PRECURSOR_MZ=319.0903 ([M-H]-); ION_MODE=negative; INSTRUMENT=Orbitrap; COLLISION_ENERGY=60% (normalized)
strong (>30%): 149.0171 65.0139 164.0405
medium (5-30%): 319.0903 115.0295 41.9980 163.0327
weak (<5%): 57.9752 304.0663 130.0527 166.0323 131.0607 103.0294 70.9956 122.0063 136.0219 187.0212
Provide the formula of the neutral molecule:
C19H16N2OS
Which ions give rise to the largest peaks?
304.0663 C18H12N2OS-; 166.0323 C8H8NOS-; 164.0405 C8H8N2S-; 163.0327 C8H7N2S-; 149.0171 C7H5N2S-; 41.9980 CNO-
Give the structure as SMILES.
CCc1c(C)sc(NC(=O)c2cccc3ccccc23)c1C#N
